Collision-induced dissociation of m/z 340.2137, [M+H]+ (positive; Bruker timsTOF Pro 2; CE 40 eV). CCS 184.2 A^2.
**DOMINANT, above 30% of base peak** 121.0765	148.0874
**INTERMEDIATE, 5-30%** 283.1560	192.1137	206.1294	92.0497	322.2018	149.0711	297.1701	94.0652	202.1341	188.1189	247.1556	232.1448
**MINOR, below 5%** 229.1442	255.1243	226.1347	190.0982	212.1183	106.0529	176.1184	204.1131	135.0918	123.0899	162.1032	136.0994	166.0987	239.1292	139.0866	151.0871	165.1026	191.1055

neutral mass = 339.2059
precursor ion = C19H26N5O+
fragments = 283.1560 C16H19N4O+, 148.0874 C8H10N3+, 121.0765 C7H9N2+
formula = C19H25N5O
rdbe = 10
groups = amide, tertiary amine, aniline nitrogen, pyridine, piperazine
smiles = C1CN(Cc2cccnc2)CC(C)N1C(=O)c1cc(N(C)C)ccn1
